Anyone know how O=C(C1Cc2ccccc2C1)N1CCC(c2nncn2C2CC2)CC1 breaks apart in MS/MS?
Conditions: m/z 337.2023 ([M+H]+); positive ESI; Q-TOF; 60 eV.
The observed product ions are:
  193.146:14
  191.131:4
  176.119:5
  151.099:11
  137.084:3
  136.088:7
  124.075:2
  123.067:2
  122.072:5
  117.071:100
  115.055:70
  110.072:10
  108.057:3
  96.056:13
  91.055:32
  82.066:20
Ion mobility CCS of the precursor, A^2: 183.1
